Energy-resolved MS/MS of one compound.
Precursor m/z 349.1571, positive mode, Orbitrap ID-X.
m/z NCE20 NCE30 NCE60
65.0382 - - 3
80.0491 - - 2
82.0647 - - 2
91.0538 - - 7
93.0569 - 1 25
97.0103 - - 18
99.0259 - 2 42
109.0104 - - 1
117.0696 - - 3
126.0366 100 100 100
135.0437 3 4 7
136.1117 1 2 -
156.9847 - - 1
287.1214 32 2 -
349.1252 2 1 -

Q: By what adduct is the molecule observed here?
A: [M+H]+
Q: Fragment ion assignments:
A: 287.1214 C16H19N2OS+; 126.0366 C6H8NS+; 99.0259 C5H7S+; 97.0103 C5H5S+
Q: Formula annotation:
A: C18H24N2O3S
Q: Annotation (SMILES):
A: O=C(NCCCc1ccccc1)NCC(OCCO)c1cccs1
